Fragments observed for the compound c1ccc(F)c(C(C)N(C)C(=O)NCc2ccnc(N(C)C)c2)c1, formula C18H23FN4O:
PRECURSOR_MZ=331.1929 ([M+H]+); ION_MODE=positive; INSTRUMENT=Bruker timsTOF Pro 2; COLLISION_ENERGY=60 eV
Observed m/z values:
Ion m/z: 93.057,94.065,106.065,107.073,120.068,121.076,123.092,133.040,134.048,135.055,136.100,150.103,162.067,163.075,176.082,178.098
Relative intensity: 0.07,0.07,0.07,0.09,0.09,0.12,0.06,0.06,0.63,0.52,0.75,0.16,0.23,0.42,0.36,1.00
label: -,C6H8N+,C7H8N+,-,C7H8N2+,C7H9N2+,C7H11N2+,C7H5N2O+,C7H6N2O+,C7H7N2O+,C8H12N2+,-,C8H8N3O+,C8H9N3O+,C9H10N3O+,C9H12N3O+
